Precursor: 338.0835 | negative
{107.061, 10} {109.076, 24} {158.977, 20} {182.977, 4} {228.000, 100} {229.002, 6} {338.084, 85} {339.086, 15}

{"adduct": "[M-H]-", "formula": "C16H19Cl2N3O", "fragments": "228.000 C10H8Cl2NO-, 182.977 C9H5Cl2-, 158.977 C7H5Cl2-, 109.076 C6H9N2-, 107.061 C6H7N2-", "smiles": "N#CC1CCN(C(=O)NCCCc2ccc(Cl)c(Cl)c2)CC1", "instrument": "Bruker timsTOF Pro 2", "collision_energy": "20/40 eV combined", "ccs": "184.2"}
